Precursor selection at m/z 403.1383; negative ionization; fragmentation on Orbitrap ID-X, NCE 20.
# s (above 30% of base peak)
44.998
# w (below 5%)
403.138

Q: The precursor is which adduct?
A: [M+HCOO]-
Q: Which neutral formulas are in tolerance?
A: C17H14N10 (-0.5 ppm), C14H23N4O5P (-1.4 ppm), C18H21F3O4 (+2.5 ppm), C20H22O6 (-4.3 ppm), C13H22ClF3N4O2 (+4.9 ppm); 40 CHNOPSFCl formulas within 5 ppm
Q: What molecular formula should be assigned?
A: C20H22O6
Q: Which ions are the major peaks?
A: 44.998 CHO2-
Q: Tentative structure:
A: CC12CC(c3ccoc3)OC(=O)C1CCC1(C)C2C2C=CC1(O)C(=O)O2
Q: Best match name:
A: Columbin
Q: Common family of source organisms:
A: Menispermaceae
